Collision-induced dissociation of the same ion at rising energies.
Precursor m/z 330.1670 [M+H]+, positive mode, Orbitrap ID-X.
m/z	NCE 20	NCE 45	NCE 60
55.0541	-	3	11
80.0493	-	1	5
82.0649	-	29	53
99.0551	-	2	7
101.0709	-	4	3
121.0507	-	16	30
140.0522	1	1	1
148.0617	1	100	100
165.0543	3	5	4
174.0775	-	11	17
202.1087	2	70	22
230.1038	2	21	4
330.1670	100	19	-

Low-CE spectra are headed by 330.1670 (C15H20N7O2+); high-CE spectra are headed by 148.0617 (C6H6N5+).
Product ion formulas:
230.1038 C11H12N5O+; 202.1087 C10H12N5+; 174.0775 C8H8N5+; 148.0617 C6H6N5+; 121.0507 C5H5N4+; 82.0649 C5H8N+; 55.0541 C4H7+
Suggest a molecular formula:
C15H19N7O2
Identify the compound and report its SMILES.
O=C1CN(C(=O)C2CCN(c3ccc4nncn4n3)CC2)CCN1
